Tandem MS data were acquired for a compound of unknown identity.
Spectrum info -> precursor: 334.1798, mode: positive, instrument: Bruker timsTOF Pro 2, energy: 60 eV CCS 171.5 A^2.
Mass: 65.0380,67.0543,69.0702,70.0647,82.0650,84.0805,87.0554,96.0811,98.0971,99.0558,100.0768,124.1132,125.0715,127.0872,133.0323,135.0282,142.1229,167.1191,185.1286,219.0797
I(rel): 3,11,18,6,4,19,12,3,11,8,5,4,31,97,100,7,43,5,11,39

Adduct [M+H]+ -> M = 334.1798 - 1.0073 = 333.1725 Da
Filtering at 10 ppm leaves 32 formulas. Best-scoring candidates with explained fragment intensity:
C14H27N3O4S +0.9 ppm, 100%
C15H20FN7O +3.6 ppm, 100%
C10H23N9O2S +8.9 ppm, 100%
Fragment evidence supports C14H27N3O4S and C15H20FN7O equally; accepted formula C14H27N3O4S at +0.9 ppm with RDBE 3.
Fragment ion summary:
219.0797 C8H15N2O3S+, loss of C6H13NO
142.1229 C8H16NO+, loss of C6H12N2O3S
133.0323 C5H9O2S+, loss of C9H19N3O2
127.0872 C6H11N2O+, loss of C8H17NO3S
125.0715 C6H9N2O+, loss of C8H19NO3S
84.0805 C5H10N+, loss of C9H18N2O4S
69.0702 C5H9+, loss of C9H19N3O4S
Assign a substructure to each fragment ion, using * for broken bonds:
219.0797 *CCNC(=O)NCC1CCS(=O)(=O)C1
142.1229 *CCN1CC(C)OC(C)C1
133.0323 *CC1CCS(=O)(=O)C1
What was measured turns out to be CC1CN(CCNC(=O)NCC2CCS(=O)(=O)C2)CC(C)O1, i.e. C14H27N3O4S.
